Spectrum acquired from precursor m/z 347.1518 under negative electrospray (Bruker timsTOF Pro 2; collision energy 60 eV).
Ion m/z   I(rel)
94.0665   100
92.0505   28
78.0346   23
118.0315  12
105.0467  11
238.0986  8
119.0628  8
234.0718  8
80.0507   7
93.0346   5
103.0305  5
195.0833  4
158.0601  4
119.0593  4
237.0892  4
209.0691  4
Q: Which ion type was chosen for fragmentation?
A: [M-H]-
Q: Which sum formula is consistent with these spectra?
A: C20H20N4O2
Q: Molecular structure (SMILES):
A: Cc1ccc(C(=O)Nc2ccccc2C(=O)NCc2cccnc2)n1C
